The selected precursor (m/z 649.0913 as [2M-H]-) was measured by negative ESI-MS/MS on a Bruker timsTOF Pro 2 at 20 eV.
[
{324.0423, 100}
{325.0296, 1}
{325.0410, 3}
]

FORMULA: C13H13Cl2N5O
